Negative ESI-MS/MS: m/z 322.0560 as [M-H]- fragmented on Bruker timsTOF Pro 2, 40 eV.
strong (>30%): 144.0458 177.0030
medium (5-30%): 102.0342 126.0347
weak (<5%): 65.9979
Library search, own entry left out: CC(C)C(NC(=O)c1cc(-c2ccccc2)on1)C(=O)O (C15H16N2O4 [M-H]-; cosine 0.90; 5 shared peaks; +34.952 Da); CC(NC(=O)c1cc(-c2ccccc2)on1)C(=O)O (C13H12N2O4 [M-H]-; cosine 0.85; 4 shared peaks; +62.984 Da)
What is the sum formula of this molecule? C13H8F3N5O2
Peak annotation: 177.0030 C4F3N4O-, 144.0458 C9H6NO-, 126.0347 C9H4N-
What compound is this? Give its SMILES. O=C(Nc1nnc(C(F)(F)F)[nH]1)c1cc(-c2ccccc2)on1
